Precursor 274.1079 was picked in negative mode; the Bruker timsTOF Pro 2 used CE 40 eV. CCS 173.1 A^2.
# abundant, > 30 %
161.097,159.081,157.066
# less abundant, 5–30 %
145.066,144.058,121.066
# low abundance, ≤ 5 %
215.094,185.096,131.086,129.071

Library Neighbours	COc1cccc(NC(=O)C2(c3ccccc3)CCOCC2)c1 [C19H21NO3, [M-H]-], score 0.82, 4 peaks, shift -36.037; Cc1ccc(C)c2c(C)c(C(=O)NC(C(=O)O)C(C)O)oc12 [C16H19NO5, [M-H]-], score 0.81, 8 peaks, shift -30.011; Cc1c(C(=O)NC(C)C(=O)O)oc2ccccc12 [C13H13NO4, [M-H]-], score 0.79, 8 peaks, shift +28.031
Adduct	[M-H]-
Neutral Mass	275.1158
Formula	C15H17NO4
Precursor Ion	C15H16NO4-
Fragments	161.097 C11H13O-; 159.081 C11H11O-; 157.066 C11H9O-; 145.066 C10H9O-; 144.058 C10H8O-
Smiles	Cc1ccc(C)c2c(C)c(C(=O)NC(C)C(=O)O)oc12
Name	(2S)-2-[(3,4,7-trimethyl-1-benzofuran-2-yl)formamido]propanoic acid
